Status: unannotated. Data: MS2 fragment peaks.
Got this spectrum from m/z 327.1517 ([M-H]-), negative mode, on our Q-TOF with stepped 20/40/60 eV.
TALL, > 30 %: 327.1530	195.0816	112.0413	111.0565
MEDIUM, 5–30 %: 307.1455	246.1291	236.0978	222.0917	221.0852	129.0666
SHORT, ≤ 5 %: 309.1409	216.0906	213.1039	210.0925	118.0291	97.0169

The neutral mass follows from [M-H]- as 327.1517 + 1.0073 = 328.1590 Da.
Of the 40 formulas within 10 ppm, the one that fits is C19H21FN2O2 (+0.8 ppm, RDBE 10).
Major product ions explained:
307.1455 C19H19N2O2-, loss of hydrogen fluoride (FH)
236.0978 C12H13FN2O2-, loss of C7H7
129.0666 C5H9N2O2-, loss of C14H11F
112.0413 C5H6NO2-, loss of C14H14FN
111.0565 C5H7N2O-, loss of C14H13FO
Fragments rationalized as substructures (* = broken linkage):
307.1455 *c1ccccc1C(Cc1ccccc1)NC(=O)C(C)CC(N)=O
236.0978 *C(NC(=O)C(C)CC(N)=O)c1ccccc1F
129.0666 *NC(=O)C(C)CC(N)=O
112.0413 *C(=O)C(C)CC(N)=O
The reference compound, CC(CC(N)=O)C(=O)NC(Cc1ccccc1)c1ccccc1F, has the formula C19H21FN2O2.
